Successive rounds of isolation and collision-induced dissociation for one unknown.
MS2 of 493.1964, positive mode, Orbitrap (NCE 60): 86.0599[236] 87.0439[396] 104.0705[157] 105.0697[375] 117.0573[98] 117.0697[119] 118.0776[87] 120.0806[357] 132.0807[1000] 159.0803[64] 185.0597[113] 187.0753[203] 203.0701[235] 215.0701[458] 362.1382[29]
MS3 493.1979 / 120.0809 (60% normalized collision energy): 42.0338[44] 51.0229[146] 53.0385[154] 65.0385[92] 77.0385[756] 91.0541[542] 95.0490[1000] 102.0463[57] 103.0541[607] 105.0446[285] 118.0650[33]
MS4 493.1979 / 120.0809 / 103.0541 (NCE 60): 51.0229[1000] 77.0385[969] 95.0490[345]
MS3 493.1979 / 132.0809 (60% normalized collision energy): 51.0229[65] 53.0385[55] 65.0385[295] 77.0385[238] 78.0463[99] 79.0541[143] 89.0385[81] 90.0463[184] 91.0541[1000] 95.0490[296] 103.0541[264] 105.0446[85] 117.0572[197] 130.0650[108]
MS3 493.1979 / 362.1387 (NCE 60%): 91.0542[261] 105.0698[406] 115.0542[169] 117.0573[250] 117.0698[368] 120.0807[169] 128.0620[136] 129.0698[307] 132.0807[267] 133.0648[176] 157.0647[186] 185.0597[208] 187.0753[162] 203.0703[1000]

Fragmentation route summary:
C27H29N2O7+, minus C19H19NO7 gives C8H10N+, minus H3N gives C8H7+
C27H29N2O7+, minus C18H19NO7 gives C9H10N+
C27H29N2O7+, minus C5H9NO3 gives C22H20NO4+
1. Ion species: [M+H]+
2. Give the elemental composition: C27H28N2O7
3. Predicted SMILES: O=C(O)CCCNC(=O)C(Cc1ccccc1)NC(=O)COc1ccc2c3c(c(=O)oc2c1)CCC3
